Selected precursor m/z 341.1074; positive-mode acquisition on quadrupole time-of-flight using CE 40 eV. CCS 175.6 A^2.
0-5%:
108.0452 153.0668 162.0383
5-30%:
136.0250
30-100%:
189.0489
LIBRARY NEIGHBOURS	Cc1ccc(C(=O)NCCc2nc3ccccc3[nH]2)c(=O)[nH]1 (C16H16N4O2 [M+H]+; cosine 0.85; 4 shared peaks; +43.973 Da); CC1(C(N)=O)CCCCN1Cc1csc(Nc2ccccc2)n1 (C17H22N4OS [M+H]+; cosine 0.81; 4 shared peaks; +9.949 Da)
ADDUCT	[M+H]+
NEUTRAL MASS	340.0994
FORMULA	C17H16N4O2S
FRAGMENTS	189.0489 C10H9N2S+, 153.0668 C7H9N2O2+
SMILES	Cc1cc(C(=O)NC(C)c2nc(-c3cccnc3)cs2)cc(O)n1
NAME	2-hydroxy-6-methyl-N-{1-[4-(pyridin-3-yl)-1,3-thiazol-2-yl]ethyl}pyridine-4-carboxamide
